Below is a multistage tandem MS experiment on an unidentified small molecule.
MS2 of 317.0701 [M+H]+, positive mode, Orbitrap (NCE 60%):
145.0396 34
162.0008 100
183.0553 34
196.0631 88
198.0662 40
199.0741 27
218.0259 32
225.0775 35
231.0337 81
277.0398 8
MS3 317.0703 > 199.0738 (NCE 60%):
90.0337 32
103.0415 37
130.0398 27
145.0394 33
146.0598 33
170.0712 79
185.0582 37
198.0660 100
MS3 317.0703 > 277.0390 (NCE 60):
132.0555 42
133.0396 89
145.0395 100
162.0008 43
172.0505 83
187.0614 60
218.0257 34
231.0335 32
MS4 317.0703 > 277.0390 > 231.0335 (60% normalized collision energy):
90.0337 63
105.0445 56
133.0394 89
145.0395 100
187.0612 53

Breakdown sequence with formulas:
C14H13N4O3S+ -(C3H4)-> C11H9N4O3S+ -(CH2O2)-> C10H7N4OS+
Question: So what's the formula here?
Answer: C14H12N4O3S
Question: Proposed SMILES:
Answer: C=CCn1c(=O)c2ccccc2n2c(SCC(=O)O)nnc12
